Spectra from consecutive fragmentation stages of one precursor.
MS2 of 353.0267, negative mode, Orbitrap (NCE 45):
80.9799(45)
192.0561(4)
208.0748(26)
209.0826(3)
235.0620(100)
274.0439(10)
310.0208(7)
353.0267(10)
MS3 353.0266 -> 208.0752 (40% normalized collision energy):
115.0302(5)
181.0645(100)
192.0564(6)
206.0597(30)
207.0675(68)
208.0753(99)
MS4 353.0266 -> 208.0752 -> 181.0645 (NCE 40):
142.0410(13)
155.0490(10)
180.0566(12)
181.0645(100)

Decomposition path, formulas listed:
C17H10ClN4OS- -(C5H2ClOS)-> C12H8N4- -(CHN)-> C11H7N3-
adduct	[M-H]-
formula	C17H11ClN4OS
smiles	O=C(Nc1ccc(-c2nc3ccncc3[nH]2)cc1)c1csc(Cl)c1
